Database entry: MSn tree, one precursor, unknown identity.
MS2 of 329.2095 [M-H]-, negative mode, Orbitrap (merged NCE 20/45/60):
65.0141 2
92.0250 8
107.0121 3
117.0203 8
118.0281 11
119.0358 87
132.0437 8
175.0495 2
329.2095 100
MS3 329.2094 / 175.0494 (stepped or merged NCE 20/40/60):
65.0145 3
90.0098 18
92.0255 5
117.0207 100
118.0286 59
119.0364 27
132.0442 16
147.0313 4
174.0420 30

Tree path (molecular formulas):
C17H25N6O-, minus C10H20N gives C7H5N5O-
Which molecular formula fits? C17H26N6O. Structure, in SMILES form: CC1CC(C)CN(C(C)(C)CNC(=O)c2ncnc3nc[nH]c23)C1.
